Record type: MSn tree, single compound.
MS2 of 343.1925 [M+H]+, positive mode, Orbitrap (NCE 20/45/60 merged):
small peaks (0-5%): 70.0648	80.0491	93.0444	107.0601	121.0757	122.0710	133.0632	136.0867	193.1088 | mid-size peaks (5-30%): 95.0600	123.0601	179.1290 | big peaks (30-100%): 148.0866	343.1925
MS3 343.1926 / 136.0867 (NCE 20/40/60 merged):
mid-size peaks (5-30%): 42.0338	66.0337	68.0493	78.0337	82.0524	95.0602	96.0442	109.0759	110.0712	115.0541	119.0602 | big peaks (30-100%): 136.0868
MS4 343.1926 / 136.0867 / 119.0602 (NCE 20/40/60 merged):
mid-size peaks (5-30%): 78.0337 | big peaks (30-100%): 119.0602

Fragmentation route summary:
C19H24FN4O+, minus C12H14FNO gives C7H10N3+, minus H3N gives C7H7N2+
Formula: C19H23FN4O
Any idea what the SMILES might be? Cc1ccc(N2CC(N(C)C(=O)CCc3ccc(F)c(C)c3)C2)nn1
